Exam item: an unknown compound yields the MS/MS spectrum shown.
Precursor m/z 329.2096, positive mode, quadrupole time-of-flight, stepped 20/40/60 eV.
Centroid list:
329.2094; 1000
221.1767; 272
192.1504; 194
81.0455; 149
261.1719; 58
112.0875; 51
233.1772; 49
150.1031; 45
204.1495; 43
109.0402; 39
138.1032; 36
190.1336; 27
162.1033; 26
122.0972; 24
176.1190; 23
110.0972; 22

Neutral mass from [M+H]+: 329.2096 - 1.0073 = 328.2023 Da.
Exam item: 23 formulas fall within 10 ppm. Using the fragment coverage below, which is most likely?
C14H25FN6O2 +0.1 ppm, 94%
C15H29N4O2P -1.5 ppm, 94%
C17H24N6O +3.5 ppm, 100%
C14H28N6OS -6.7 ppm, 94%
C16H28N2O5 +7.6 ppm, 91%
Chosen: C17H24N6O. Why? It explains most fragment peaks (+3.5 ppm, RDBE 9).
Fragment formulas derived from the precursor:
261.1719 C14H21N4O+, loss of C3H4N2
233.1772 C13H21N4+, loss of C4H4N2O
221.1767 C12H21N4+, loss of C5H4N2O
204.1495 C12H18N3+, loss of C5H7N3O
192.1504 C11H18N3+, loss of C6H7N3O
150.1031 C8H12N3+, loss of C9H13N3O
112.0875 C5H10N3+, loss of C12H15N3O
109.0402 C5H5N2O+, loss of C12H20N4
81.0455 C4H5N2+, loss of C13H20N4O
The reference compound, CC(C)c1n[nH]c(C2CN(C(=O)Cn3cccn3)CC2C2CC2)n1, has the formula C17H24N6O.
